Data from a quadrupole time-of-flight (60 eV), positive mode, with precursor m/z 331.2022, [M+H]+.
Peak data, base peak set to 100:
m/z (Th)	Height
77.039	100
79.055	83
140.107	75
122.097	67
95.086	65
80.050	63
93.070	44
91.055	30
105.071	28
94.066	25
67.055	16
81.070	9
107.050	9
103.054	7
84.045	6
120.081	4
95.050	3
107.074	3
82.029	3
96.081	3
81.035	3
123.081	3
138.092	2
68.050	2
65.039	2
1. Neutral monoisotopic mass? 330.1943
2. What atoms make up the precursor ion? C19H27N2O3+
3. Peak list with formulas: 140.107 C8H14NO+; 122.097 C8H12N+; 95.086 C7H11+; 79.055 C6H7+; 77.039 C6H5+
4. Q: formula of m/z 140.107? C8H14NO+
5. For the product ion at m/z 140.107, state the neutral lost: C11H13NO2
6. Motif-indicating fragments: 77.039 = phenyl
7. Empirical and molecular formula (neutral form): C19H26N2O3
8. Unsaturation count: 8
9. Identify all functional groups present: urea, benzene ring, pyrrolidine
10. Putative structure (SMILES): CCC(COc1ccccc1)NC(=O)N1CC2C3CCC(O3)C2C1
